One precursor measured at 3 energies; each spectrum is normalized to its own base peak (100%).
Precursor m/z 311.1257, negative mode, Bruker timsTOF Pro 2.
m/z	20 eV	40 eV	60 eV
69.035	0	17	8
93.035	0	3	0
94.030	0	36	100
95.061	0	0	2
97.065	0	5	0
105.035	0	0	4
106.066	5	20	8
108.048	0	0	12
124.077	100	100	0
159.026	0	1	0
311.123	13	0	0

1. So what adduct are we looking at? [M-H]-
2. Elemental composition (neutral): C15H16N6O2
3. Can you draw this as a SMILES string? C(C)(c1ccco1)N(C)C(=O)Nc1cnn(-c2ncccn2)c1
